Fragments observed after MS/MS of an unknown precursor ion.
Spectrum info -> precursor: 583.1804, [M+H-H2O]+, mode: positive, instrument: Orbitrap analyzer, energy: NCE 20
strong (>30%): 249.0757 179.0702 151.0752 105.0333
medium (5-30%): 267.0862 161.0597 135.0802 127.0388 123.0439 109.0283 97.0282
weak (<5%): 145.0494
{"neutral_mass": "600.1843", "precursor_ion": "C30H31O12+", "fragments": "267.0862 C13H15O6+, 249.0757 C13H13O5+, 179.0702 C10H11O3+, 151.0752 C9H11O2+, 105.0333 C7H5O+", "diagnostic_ions": "105.0333 = benzoyl", "formula": "C30H32O13", "rdbe": "15", "class": "Lipids and lipid-like molecules / Prenol lipids", "np_class": "Terpenoids; Monoterpenoids; Pinane monoterpenoids", "groups": "ester; phenol; alcohol; glycoside; benzene ring", "smiles": "CC12CC3(O)OC(O1)C1(COC(=O)c4ccc(O)cc4)C3CC21OC1OC(COC(=O)c2ccccc2)C(O)C(O)C1O", "name": "Benzoyloxypaeoniflorin"}
